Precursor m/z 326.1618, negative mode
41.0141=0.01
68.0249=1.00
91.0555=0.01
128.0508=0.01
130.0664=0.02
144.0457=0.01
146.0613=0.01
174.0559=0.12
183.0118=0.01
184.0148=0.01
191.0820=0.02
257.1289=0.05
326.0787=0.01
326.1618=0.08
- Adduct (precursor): [M-H]-
- Formula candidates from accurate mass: C17H21N5O2 (-1.4 ppm), C14H27F2NO3S (+3.4 ppm), C12H24F3N5S (-4.2 ppm), C14H22FN5O3 (-4.9 ppm); 15 CHNOPSFCl formulas within 5 ppm
- what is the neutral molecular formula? C17H21N5O2
- Present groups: amide, benzene ring, piperidine
- Write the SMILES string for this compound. Cc1ccccc1C(=O)NCC(=O)N1CCCC(n2cncn2)C1
- Which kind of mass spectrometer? Orbitrap ID-X, MSn scans merged into one pseudo-MS2
- Which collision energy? stepped or merged NCE 20/30/40/60
